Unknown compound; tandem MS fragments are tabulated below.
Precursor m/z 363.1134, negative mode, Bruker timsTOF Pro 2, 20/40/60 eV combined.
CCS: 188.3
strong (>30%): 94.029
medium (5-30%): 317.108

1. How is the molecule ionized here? [M+HCOO]-
2. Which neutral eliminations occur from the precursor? CH2O2 (formic acid from the adduct) to 317.108
3. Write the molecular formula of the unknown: C15H18N4O2S
4. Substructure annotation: urea; pyridine; thiazole
5. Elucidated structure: O=C(NCCOc1cccnc1)NC(c1nccs1)C1CC1
